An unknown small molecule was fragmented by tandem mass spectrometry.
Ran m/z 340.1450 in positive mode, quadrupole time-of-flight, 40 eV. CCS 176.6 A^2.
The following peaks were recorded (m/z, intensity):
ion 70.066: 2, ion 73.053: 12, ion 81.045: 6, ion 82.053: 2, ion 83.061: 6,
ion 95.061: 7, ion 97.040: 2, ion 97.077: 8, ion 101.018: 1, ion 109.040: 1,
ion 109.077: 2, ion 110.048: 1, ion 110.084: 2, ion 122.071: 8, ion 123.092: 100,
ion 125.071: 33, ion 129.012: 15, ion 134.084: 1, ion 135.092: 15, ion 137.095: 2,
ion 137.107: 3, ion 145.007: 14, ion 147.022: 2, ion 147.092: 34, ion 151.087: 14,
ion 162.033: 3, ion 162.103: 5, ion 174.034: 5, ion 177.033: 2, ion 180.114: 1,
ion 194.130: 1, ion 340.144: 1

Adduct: [M+H]+
Formula: C14H21N5O3S
Smiles: COC1CC(c2nc(C)c(C)[nH]2)N(S(=O)(=O)c2cn(C)cn2)C1
